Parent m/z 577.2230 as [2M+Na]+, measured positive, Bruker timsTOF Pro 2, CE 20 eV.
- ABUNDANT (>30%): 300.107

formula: C12H15N5O3
fragments: 300.107 C12H15N5NaO3+
